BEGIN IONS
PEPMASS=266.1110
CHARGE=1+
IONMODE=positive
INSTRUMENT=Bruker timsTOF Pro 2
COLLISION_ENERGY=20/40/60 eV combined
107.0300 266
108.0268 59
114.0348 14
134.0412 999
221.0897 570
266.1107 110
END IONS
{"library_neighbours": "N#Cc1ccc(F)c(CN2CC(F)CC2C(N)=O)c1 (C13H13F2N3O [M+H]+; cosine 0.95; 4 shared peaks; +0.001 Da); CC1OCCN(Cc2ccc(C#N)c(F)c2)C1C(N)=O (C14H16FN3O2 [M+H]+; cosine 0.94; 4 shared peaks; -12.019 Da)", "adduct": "[M+H]+", "formula": "C13H13F2N3O", "groups": "amide, tertiary amine, nitrile, benzene ring, pyrrolidine, aryl fluoride", "smiles": "N#Cc1cc(CN2CC(F)CC2C(N)=O)ccc1F"}
